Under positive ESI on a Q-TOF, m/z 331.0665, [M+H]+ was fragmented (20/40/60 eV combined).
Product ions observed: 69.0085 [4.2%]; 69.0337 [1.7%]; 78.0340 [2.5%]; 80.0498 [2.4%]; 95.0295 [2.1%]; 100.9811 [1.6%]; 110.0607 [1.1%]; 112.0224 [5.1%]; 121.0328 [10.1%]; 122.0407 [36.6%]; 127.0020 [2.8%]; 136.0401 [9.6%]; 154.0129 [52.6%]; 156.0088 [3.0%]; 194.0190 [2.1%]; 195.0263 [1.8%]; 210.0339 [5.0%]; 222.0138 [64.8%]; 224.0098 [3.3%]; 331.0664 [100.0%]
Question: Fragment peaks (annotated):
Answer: 222.0138 C9H5FN3OS+; 136.0401 C7H6NO2+
Question: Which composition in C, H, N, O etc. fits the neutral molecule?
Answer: C15H11FN4O2S
Question: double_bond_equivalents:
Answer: 12
Question: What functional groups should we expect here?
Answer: amide; benzene ring; aryl fluoride
Question: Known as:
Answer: 5-cyclopropyl-N-[3-(4-fluorophenyl)-1,2,4-thiadiazol-5-yl]-1,2-oxazole-3-carboxamide
Question: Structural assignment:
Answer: O=C(Nc1nc(-c2ccc(F)cc2)ns1)c1cc(C2CC2)on1
